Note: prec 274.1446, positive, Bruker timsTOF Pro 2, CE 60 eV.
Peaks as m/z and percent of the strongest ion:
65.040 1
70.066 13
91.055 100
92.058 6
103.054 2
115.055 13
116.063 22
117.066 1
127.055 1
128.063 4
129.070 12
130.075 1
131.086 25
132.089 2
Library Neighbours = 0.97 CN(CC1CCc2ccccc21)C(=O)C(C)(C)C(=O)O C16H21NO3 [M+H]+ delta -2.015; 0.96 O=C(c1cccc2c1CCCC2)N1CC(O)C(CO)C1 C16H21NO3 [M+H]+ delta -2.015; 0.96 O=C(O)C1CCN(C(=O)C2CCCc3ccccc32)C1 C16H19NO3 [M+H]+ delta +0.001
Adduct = [M+H]+
Formula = C16H19NO3
Fragments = 131.086 C10H11+, 116.063 C9H8+, 115.055 C9H7+, 91.055 C7H7+, 70.066 C4H8N+
Diagnostic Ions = 91.055 = benzyl/tropylium; 70.066 = pyrrolinium (proline/pyrrolidine immonium)
Smiles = O=C(O)C1CCCN1C(=O)C1CCc2ccccc2C1
